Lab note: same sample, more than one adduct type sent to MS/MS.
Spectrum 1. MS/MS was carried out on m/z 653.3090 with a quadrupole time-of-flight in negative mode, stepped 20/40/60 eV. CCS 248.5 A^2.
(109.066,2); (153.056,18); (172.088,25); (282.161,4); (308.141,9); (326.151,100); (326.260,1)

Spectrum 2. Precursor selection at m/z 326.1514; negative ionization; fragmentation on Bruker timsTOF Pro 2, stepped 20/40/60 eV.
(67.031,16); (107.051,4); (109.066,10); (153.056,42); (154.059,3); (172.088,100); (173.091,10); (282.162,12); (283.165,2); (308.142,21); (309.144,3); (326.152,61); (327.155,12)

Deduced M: 327.1581 from 653.3090 as [2M-H]-; 327.1587 from 326.1514 as [M-H]-.
1. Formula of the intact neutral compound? C18H21N3O3
2. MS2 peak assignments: from the [2M-H]- precursor, 326.151 C18H20N3O3-, 308.141 C18H18N3O2-, 282.161 C17H20N3O-, 172.088 C10H10N3-, 153.056 C8H9O3-
3. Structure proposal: O=C(CC1(C(=O)O)CCCC1)Nc1cccc(Cn2cccn2)c1
